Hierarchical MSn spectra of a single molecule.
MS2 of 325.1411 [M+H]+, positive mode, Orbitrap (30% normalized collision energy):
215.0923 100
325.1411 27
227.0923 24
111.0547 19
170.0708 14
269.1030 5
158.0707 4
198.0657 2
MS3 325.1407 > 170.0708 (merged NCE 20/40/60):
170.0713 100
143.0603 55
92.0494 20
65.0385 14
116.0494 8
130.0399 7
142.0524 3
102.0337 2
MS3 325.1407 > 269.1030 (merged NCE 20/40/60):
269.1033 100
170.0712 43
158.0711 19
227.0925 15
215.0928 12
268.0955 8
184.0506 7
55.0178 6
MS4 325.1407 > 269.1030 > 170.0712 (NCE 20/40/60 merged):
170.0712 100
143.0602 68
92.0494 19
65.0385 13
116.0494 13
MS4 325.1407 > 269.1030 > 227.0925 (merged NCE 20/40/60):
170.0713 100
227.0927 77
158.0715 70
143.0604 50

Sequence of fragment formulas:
C16H17N6O2+ -(C6H9N3O2)-> C10H8N3+
C16H17N6O2+ -(C2H4N2)-> C14H13N4O2+ -(C4H5NO2)-> C10H8N3+
C16H17N6O2+ -(C2H4N2)-> C14H13N4O2+ -(C2H2O)-> C12H11N4O+
Question: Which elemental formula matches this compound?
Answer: C16H16N6O2
Question: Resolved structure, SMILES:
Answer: Cc1noc(CCN2CC(O)=C(c3nc4ccccc4[nH]3)C2=N)n1
